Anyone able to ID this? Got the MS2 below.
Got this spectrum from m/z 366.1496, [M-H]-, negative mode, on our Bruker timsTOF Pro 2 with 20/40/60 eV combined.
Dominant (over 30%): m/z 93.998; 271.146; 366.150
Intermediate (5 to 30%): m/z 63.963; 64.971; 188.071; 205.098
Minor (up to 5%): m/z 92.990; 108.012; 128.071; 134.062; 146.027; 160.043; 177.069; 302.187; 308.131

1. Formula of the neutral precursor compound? C17H25N3O4S
2. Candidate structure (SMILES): CNS(=O)(=O)CC1CCCN1C(=O)C(C)NC(=O)c1cccc(C)c1
